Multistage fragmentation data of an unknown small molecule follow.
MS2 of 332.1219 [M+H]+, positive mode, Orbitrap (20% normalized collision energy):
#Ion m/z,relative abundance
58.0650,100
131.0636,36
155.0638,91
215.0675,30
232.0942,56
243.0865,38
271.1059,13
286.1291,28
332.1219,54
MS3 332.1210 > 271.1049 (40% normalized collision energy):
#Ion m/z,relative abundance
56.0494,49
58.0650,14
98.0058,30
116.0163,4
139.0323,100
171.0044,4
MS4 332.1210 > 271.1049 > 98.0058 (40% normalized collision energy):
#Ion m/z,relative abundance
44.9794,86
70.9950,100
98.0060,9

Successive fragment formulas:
C12H22N5O2S2+ -(CH3NO2)-> C11H19N4S2+ -(C7H15N3S)-> C4H4NS+
1. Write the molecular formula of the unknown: C12H21N5O2S2
2. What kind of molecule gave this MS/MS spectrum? Thiazoles
3. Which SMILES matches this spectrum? CNC(=C[N+](=O)[O-])NCCSCc1csc(CN(C)C)n1
4. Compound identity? Axid Ar
